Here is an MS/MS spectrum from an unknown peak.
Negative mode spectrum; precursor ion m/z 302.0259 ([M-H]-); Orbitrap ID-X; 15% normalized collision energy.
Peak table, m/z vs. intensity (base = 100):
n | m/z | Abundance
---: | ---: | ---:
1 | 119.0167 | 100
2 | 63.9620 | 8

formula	C12H14ClNO4S
groups	carboxylic acid; sulfonamide; benzene ring; aryl chloride
smiles	C(NS(=O)(=O)CC1CC1)(C(=O)O)c1ccc(Cl)cc1
